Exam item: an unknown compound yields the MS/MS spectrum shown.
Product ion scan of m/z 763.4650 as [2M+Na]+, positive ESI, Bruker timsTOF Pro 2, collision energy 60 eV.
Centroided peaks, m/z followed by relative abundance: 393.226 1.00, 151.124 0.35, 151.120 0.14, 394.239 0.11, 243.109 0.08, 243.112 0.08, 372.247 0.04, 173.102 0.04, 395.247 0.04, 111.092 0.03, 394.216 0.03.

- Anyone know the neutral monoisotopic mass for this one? 370.2369
- Which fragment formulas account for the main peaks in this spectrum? 393.226 C21H30N4NaO2+; 243.112 C14H15N2O2+; 151.124 C9H15N2+; 111.092 C6H11N2+
- Empirical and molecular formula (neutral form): C21H30N4O2
- Index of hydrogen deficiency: 9
- SMILES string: CCC(NC(=O)N1CCC(c2ccc(OC)cc2)C1)c1c(C)nn(C)c1C
